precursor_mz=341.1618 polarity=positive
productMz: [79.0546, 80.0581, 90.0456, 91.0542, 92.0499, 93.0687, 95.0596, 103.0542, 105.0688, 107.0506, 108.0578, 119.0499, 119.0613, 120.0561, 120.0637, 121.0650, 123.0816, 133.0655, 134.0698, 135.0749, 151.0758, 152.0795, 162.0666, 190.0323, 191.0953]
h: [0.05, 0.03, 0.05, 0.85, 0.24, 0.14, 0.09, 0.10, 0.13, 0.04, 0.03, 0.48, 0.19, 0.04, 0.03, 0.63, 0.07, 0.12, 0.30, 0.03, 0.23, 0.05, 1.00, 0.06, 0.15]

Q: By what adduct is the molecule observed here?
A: [M+H]+
Q: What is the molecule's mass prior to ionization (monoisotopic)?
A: 340.1535
Q: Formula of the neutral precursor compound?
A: C18H20N4O3
Q: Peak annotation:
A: 162.0666 C8H8N3O+, 121.0650 C8H9O+, 91.0542 C7H7+
Q: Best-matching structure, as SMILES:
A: COc1ccccc1C(CO)NCc1nc(-c2cc(C)ccn2)no1
Q: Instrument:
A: Bruker timsTOF Pro 2
Q: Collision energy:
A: 40 eV
Q: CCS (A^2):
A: 181.9
